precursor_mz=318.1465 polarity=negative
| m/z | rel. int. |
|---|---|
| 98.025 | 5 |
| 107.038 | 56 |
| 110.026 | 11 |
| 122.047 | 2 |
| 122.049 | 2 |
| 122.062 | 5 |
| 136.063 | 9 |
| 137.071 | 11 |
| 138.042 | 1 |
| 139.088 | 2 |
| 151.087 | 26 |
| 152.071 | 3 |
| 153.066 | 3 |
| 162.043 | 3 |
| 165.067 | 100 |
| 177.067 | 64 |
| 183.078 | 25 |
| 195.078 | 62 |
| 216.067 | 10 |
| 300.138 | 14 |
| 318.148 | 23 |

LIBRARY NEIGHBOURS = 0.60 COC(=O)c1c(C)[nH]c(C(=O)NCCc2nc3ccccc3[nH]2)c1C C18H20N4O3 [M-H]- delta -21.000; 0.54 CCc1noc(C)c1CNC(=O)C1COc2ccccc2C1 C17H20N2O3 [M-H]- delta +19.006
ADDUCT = [M-H]-
FORMULA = C16H21N3O4
FRAGMENTS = 195.078 C9H11N2O3-, 177.067 C9H9N2O2-, 165.067 C8H9N2O2-
SMILES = COc1ccccc1N1CC(C(=O)NC(C)(C)C(N)=O)CC1=O
INSTRUMENT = Bruker timsTOF Pro 2
COLLISION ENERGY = stepped 20/40/60 eV
CCS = 179.4
